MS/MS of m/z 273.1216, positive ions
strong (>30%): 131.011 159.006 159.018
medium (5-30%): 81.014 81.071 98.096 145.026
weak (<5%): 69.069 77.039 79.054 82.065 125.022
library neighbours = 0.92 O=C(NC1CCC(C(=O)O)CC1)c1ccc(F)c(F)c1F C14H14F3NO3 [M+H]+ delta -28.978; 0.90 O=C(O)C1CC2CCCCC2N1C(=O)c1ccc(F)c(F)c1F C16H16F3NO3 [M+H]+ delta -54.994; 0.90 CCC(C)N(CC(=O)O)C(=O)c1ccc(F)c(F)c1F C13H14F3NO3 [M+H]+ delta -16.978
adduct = [M+H]+
neutral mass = 272.1136
formula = C13H15F3N2O
smiles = CC1CCNCC1NC(=O)c1ccc(F)c(F)c1F
instrument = Bruker timsTOF Pro 2
collision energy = 60 eV
ccs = 158.1
